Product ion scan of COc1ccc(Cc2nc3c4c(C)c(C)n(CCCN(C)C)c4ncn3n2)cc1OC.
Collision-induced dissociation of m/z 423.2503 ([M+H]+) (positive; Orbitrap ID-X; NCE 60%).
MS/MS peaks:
major: 151.0754 [C9H11O2+]. moderate: 58.0651 [C3H8N+]; 86.0964 [C5H12N+]; 228.1246 [C12H14N5+]; 362.1610 [C20H20N5O2+]. minor: 107.0492 [C7H7O+]; 108.0570 [C7H8O+]; 136.0520 [C8H8O2+].
